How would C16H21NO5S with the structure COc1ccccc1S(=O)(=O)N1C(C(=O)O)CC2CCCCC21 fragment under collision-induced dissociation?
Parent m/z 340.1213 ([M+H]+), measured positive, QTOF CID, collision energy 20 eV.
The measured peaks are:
107.0857,2
124.1127,4
135.0811,7
153.0915,6
171.0118,15
188.0384,3
214.0541,2
294.1166,100
340.1214,15
